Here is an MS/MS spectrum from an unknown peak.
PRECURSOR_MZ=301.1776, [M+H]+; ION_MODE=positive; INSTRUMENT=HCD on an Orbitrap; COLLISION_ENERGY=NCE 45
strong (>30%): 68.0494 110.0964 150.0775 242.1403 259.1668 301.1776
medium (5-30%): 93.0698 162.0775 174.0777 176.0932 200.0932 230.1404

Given [M+H]+, one obtains M = 301.1776 - 1.0073 = 300.1703 Da.
Tolerance 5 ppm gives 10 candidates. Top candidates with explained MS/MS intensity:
C15H20N6O +1.5 ppm, 100%
C12H21FN6O2 -2.3 ppm, 87%
C15H28N2S2 +3.1 ppm, 37%
C13H25N4O2P -4.0 ppm, 37%
C14H25ClN4O -4.5 ppm, 37%
Fragment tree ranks C15H20N6O first (+1.5 ppm, RDBE 9).
Consistent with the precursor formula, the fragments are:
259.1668 C13H19N6+, loss of ketene (C2H2O)
242.1403 C13H16N5+, loss of C2H5NO
230.1404 C12H16N5+, loss of C3H5NO
176.0932 C8H10N5+, loss of C7H11NO
174.0777 C8H8N5+, loss of C7H13NO
150.0775 C6H8N5+, loss of C9H13NO
110.0964 C7H12N+, loss of C8H9N5O
93.0698 C7H9+, loss of C8H12N6O
68.0494 C4H6N+, loss of C11H15N5O
The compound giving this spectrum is 1-[2-methyl-1-(7-methyl-7H-purin-6-yl)-octahydropyrrolo[2,3-c]pyrrol-5-yl]ethan-1-one, C15H20N6O, SMILES C1(C)CC2CN(C(C)=O)CC2N1c1ncnc2ncn(C)c12.
